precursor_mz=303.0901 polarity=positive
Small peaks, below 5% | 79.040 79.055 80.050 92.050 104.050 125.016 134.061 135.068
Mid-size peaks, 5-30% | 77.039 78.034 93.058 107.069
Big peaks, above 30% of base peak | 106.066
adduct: [M+H]+
neutral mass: 302.0822
formula: C16H15ClN2O2
fragments: 106.066 C7H8N+; 93.058 C6H7N+; 78.034 C5H4N+; 77.039 C6H5+
smiles: O=C(CCc1ccncc1)Nc1cc(Cl)cc2c1OCC2
name: N-(5-chloro-2,3-dihydro-1-benzofuran-7-yl)-3-(pyridin-4-yl)propanamide
instrument: Bruker timsTOF Pro 2
collision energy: 60 eV
ccs: 180.4
